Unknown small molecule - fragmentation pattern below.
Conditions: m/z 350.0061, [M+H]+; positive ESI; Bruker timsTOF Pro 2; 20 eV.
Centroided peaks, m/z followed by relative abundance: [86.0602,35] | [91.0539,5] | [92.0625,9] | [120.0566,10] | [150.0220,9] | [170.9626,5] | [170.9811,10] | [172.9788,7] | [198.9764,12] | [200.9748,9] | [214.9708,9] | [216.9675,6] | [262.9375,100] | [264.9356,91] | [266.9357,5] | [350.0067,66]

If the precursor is [M+H]+, then M = 350.0061 - 1.0073 = 348.9988 Da.
The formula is C12H16BrNO4S (+1.4 ppm, RDBE 5).
Formulas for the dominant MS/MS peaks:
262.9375 C8H8BrO3S+, loss of morpholine (C4H9NO)
198.9764 C8H8BrO+, loss of C4H9NO3S
170.9811 C7H8Br+, loss of C5H9NO4S
120.0566 C8H8O+, loss of C4H9BrNO3S
86.0602 C4H8NO+, loss of C8H9BrO3S
Product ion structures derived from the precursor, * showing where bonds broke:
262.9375 *S(=O)(=O)c1cc(Br)c(C)cc1OC
198.9764 *c1cc(Br)c(C)cc1OC
170.9811 *c1cc(C)c(Br)cc1*
120.0566 *c1cc(*)c(OC)cc1C
Annotation: c1c(C)c(Br)cc(S(=O)(=O)N2CCOCC2)c1OC, C12H16BrNO4S
